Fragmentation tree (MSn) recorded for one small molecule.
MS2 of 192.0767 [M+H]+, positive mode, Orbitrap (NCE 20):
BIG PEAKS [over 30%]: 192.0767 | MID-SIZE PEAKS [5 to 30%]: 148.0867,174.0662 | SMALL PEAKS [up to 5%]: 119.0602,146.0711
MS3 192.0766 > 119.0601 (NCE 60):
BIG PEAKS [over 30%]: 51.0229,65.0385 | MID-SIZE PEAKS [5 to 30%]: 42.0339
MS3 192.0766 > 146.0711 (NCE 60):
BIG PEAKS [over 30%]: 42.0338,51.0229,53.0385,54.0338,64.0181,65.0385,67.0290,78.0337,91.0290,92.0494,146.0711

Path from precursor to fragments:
C9H10N3O2+ -(CH2O2)-> C8H8N3+
1. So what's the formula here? C9H9N3O2
2. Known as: 5,7-dimethylpyrazolo[1,5-a]pyrimidine-2-carboxylic acid
3. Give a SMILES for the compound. Cc1cc(C)n2nc(C(=O)O)cc2n1
